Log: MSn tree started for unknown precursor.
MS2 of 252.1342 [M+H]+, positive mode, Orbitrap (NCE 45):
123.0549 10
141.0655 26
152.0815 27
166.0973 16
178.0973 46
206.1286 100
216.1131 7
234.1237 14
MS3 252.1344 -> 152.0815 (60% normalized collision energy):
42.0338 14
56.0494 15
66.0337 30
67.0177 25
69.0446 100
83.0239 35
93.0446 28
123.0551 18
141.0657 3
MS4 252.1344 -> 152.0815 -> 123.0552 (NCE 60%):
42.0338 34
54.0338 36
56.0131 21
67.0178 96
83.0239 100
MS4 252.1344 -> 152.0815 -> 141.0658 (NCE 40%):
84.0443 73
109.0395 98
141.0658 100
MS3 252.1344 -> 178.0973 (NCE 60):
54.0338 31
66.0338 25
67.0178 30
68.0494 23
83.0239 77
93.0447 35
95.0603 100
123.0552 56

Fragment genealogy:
C12H18N3O3+ -(C5H8O2)-> C7H10N3O+ -(CH3N)-> C6H7N2O+
C12H18N3O3+ -(C3H6O2)-> C9H12N3O+
Question: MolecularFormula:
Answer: C12H17N3O3
Question: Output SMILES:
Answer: COc1cc(C)nc(N2CCCC(C(=O)O)C2)n1
